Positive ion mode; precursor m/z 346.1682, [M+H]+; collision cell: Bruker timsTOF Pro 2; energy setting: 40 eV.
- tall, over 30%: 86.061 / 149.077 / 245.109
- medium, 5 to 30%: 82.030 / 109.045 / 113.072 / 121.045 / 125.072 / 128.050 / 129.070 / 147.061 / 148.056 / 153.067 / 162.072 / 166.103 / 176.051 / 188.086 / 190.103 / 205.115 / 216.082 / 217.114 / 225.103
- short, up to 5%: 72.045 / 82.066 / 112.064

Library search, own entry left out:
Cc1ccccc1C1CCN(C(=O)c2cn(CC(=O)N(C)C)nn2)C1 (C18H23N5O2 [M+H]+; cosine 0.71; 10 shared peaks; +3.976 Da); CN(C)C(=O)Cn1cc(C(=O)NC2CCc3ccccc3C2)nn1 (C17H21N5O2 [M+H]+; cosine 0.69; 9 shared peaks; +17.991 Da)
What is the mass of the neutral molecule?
345.1601
What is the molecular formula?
C17H20FN5O2
Name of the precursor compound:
2-{4-[2-(3-fluorophenyl)pyrrolidine-1-carbonyl]-1H-1,2,3-triazol-1-yl}-N,N-dimethylacetamide
Which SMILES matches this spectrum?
CN(C)C(=O)Cn1cc(C(=O)N2CCCC2c2cccc(F)c2)nn1
